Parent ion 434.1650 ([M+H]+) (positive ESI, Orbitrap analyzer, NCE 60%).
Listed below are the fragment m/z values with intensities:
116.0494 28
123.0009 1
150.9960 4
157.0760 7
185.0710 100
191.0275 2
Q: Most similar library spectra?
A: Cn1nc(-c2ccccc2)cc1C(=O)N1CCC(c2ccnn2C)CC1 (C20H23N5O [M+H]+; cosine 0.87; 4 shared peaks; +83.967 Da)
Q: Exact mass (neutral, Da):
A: 433.1572
Q: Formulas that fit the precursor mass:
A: C21H17F2N9 (+0.5 ppm), C23H23N5O2S (+1.1 ppm), C11H23F3N9O4P (+3.4 ppm), C16H26ClFN7O2P (+4.4 ppm); 85 CHNOPSFCl formulas within 5 ppm
Q: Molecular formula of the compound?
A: C23H23N5O2S
Q: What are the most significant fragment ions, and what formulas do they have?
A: 185.0710 C11H9N2O+, 157.0760 C10H9N2+, 150.9960 C6H3N2OS+
Q: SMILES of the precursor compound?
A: Cn1nc(-c2ccccc2)cc1C(=O)N1CCCC(Cc2nc(-c3ccsc3)no2)C1
